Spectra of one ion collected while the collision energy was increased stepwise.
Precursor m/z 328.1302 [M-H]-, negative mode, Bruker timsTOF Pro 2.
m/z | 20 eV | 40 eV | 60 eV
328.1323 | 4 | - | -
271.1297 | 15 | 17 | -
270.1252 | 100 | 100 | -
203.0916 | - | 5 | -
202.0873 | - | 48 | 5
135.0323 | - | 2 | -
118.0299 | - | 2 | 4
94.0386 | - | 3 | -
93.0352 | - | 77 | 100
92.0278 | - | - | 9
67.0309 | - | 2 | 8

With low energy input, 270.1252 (C15H16N3O2-) is the prominent product ion; with high energy input, 93.0352 (C6H5O-) is.
Neutral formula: C17H19N3O4. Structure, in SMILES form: O=C(O)COc1ccc(C(=O)NC2CCCC2n2cccn2)cc1.
